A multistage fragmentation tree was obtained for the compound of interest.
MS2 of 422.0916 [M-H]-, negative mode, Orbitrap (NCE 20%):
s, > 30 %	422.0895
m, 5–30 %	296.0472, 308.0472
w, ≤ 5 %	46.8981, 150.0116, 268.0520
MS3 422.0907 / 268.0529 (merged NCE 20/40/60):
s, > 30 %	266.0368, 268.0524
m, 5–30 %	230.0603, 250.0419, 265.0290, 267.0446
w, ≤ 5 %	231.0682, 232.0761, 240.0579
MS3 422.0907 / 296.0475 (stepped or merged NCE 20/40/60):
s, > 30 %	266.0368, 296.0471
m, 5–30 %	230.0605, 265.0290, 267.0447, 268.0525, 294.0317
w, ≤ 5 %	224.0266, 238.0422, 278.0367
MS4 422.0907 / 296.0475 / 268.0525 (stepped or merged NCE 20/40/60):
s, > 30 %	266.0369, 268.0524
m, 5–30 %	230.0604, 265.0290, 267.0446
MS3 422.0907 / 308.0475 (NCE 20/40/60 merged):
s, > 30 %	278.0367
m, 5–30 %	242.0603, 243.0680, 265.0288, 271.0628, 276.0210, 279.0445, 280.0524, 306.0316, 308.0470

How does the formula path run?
C22H17ClN3O4-, minus C6H6N2O3 gives C16H11ClNO-
C22H17ClN3O4-, minus C5H6N2O2 gives C17H11ClNO2-, minus CO gives C16H11ClNO-
C22H17ClN3O4-, minus C4H6N2O2 gives C18H11ClNO2-
Elemental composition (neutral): C22H18ClN3O4
Structure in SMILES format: O=C1C2Cc3cc4c(cc3C(c3c[nH]c5ccc(Cl)cc35)N2C(=O)CN1C)OCO4
